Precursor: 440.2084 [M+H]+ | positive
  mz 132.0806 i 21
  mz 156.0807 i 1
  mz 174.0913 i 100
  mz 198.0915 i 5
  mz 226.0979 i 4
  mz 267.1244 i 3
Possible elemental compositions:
C26H25N5O2 (+0.7 ppm), C22H34Cl2F3N (-2.1 ppm), C12H31F2N7O6S (-3.0 ppm), C24H30N3O3P (-3.1 ppm), C15H33ClF3N5O2S (+3.6 ppm); 62 CHNOPSFCl formulas within 5 ppm
What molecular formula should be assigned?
C26H25N5O2
Fragment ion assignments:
267.1244 C15H15N4O+, 174.0913 C11H12NO+, 132.0806 C9H10N+
Which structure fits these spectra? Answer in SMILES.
c1ccc(-c2cc(C(=O)NC3CCN(C(C)=O)c4ccccc43)c3c(C)nn(C)c3n2)cc1
Which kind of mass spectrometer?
Orbitrap ID-X
Collision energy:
NCE 30%
